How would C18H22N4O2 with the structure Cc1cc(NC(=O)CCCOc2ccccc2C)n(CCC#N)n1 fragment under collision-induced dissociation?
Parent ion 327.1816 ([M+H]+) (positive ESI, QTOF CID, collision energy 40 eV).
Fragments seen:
69.034 (5), 81.045 (3), 91.054 (5), 98.072 (100), 109.065 (3), 110.072 (8), 121.065 (15), 124.051 (18), 131.086 (8), 134.072 (8), 148.087 (9), 151.098 (48), 159.081 (7), 166.098 (17), 178.098 (4), 219.124 (4)
Collision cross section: 177.5
